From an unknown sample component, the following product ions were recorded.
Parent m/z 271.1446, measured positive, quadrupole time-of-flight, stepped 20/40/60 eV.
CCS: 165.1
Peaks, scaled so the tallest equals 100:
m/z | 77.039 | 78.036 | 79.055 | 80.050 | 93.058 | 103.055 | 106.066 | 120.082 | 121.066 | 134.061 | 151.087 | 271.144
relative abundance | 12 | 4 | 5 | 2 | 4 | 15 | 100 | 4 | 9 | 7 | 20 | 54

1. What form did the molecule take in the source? [M+H]+
2. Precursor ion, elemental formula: C16H19N2O2+
3. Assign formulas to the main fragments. 151.087 C8H11N2O+, 106.066 C7H8N+, 103.055 C8H7+
4. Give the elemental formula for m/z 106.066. C7H8N+
5. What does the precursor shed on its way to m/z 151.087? C8H8O
6. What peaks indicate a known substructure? 77.039 = phenyl
7. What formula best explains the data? C16H18N2O2
8. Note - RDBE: 9
9. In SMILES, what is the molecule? O=C(CCc1ccncc1)NC(CO)c1ccccc1
